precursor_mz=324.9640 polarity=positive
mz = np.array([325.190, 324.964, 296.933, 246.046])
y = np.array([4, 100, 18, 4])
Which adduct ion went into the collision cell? [M+H]+. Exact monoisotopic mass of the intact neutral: 323.9568. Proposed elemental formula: C12H9BrN2O2S. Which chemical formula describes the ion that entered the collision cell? C12H10BrN2O2S+. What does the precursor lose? C2H4 (ethylene) to 296.933, Br (a bromine radical) to 246.046. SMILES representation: CCOc1c(Br)ccc2c1sc1nc[nH]c(=O)c12. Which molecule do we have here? 7-bromo-8-ethoxy[1]benzothieno[2,3-d]pyrimidin-4(3H)-one. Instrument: Orbitrap ID-X. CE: NCE 20.
